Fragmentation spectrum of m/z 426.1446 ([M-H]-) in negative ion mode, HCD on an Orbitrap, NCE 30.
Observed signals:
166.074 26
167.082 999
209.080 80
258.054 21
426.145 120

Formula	C20H21F4N3O3
Fragments	167.082 C8H11N2O2-
Groups	urea; benzene ring; trifluoromethyl; aryl fluoride
Smiles	FC(F)(F)c1cc(F)cc(C2(CNC(=O)Nc3cc(C4CCOCC4)on3)CC2)c1
